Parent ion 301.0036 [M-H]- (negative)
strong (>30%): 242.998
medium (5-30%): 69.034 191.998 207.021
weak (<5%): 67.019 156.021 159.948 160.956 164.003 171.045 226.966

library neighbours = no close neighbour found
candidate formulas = C12H12ClO5P (-0.7 ppm), C13H12Cl2O4 (-1.3 ppm), C9H12F2O5S2 (+4.8 ppm); 36 CHNOPSFCl formulas within 5 ppm
formula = C13H12Cl2O4
fragments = 242.998 C11H9Cl2O2-, 207.021 C11H8ClO2-, 191.998 C10H5ClO2-, 69.034 C4H5O-
name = Ethacrynic acid
smiles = C=C(CC)C(=O)c1ccc(OCC(=O)O)c(Cl)c1Cl
instrument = Orbitrap ID-X, MSn scans merged into one pseudo-MS2
collision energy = merged NCE 15/20/40/60
